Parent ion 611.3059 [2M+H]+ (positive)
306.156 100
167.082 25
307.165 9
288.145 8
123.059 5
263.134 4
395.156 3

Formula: C14H19N5O3
Fragments: 306.156 C14H20N5O3+; 288.145 C14H18N5O2+; 167.082 C8H11N2O2+
Groups: amide, pyrazole
Smiles: CCc1cc(C(=O)NC2COCC2Oc2cnn(C)c2)[nH]n1
Name: 3-ethyl-N-[(3S,4S)-4-[(1-methyl-1H-pyrazol-4-yl)oxy]oxolan-3-yl]-1H-pyrazole-5-carboxamide
Instrument: Bruker timsTOF Pro 2
Collision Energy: 40 eV
Ccs: 237.5
